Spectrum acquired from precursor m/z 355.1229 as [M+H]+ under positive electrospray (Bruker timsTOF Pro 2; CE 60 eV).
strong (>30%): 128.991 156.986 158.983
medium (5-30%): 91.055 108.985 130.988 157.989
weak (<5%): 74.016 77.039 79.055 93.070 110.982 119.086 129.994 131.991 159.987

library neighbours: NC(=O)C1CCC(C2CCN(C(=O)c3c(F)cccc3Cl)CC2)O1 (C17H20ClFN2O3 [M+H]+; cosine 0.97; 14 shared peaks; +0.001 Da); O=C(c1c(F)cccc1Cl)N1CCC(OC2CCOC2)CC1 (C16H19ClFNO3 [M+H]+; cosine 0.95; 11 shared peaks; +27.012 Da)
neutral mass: 354.1146
formula: C17H20ClFN2O3
fragments: 156.986 C7H3ClFO+; 128.991 C6H3ClF+; 108.985 C6H2Cl+; 93.070 C7H9+; 91.055 C7H7+; 77.039 C6H5+
diagnostic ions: 77.039 = phenyl
groups: amide; benzene ring; piperidine; aryl fluoride; aryl chloride
smiles: NC(=O)C1CCC(C2CCN(C(=O)c3cc(F)ccc3Cl)CC2)O1
name: (2R,5S)-5-[1-(2-chloro-5-fluorobenzoyl)piperidin-4-yl]oxolane-2-carboxamide
